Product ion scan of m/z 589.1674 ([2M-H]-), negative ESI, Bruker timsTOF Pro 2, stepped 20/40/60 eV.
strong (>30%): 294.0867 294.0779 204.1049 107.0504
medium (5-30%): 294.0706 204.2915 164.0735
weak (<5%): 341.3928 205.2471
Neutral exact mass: 295.0878. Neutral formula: C14H17NO4S. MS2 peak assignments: 107.0504 C7H7O-. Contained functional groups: carboxylic acid; amide; thioether; benzene ring. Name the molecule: 3-[2-(2-methylphenoxy)acetamido]thiolane-3-carboxylic acid. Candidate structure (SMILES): c1(OCC(=O)NC2(C(=O)O)CCSC2)ccccc1C.
